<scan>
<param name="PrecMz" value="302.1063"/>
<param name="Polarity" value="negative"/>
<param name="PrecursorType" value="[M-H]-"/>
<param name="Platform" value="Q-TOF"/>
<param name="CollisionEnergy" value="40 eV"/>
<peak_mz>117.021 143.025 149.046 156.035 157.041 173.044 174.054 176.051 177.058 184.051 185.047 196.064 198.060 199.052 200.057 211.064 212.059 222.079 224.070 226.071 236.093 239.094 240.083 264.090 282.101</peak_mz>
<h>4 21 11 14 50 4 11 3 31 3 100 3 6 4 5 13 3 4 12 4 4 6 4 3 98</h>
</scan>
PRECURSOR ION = C14H13FN5O2-
FORMULA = C14H14FN5O2
RDBE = 10
GROUPS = amide; lactam; benzene ring; aryl fluoride
SMILES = O=C1CCCC(C(=O)Nc2ccc(-c3nc[nH]n3)cc2F)N1
